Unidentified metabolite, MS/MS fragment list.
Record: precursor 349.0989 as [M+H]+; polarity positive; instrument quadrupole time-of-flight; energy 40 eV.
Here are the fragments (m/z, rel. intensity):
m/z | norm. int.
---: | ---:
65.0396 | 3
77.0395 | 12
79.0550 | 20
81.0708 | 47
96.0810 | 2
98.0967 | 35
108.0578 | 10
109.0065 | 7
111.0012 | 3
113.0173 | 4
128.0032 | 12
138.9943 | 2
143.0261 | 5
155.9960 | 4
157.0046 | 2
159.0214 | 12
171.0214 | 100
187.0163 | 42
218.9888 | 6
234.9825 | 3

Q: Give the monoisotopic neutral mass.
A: 348.0911
Q: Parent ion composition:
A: C14H22ClN2O4S+
Q: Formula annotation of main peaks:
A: 171.0214 C8H8ClO2+; 159.0214 C7H8ClO2+; 98.0967 C6H12N+; 81.0708 C6H9+; 79.0550 C6H7+
Q: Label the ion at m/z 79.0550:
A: C6H7+
Q: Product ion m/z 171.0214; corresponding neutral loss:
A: C6H14N2O2S
Q: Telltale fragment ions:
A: 77.0395 = phenyl
Q: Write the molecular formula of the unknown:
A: C14H21ClN2O4S
Q: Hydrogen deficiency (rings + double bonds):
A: 5
Q: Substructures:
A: methoxy; primary amine; sulfonamide; benzene ring; aryl chloride
Q: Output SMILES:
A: COc1cc(Cl)c(S(=O)(=O)NC2CCCCC2N)cc1OC
Q: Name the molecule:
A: N-[(1R,2R)-2-aminocyclohexyl]-2-chloro-4,5-dimethoxybenzene-1-sulfonamide
